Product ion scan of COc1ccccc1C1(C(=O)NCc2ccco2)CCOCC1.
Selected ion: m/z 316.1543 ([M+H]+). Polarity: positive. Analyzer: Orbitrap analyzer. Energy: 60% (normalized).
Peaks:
strong (>30%): 81.0334 [C5H5O+] 131.0491 [C9H7O+] 147.0804 [C10H11O+] 158.0726 [C11H10O+] 161.0961 [C11H13O+] 173.0963 [C12H13O+]
medium (5-30%): 91.0542 [C7H7+] 121.0648 [C8H9O+] 128.0620 [C10H8+] 135.0804 [C9H11O+] 143.0855 [C11H11+] 145.1012 [C11H13+]
